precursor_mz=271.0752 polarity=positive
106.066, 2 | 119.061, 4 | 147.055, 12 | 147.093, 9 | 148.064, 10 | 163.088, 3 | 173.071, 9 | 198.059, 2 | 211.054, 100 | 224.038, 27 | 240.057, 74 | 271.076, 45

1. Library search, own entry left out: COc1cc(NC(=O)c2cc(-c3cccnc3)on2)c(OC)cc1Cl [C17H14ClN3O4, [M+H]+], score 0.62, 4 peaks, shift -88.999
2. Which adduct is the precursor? [M+H]+
3. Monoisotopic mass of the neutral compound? 270.0674
4. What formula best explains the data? C11H14N2O4S
5. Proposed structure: CONC(=O)c1ccc(N2CCCS2(=O)=O)cc1
6. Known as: 4-(1,1-dioxo-1lambda6,2-thiazolidin-2-yl)-N-methoxybenzamide
7. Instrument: Bruker timsTOF Pro 2
8. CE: 20 eV
9. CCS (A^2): 160.6
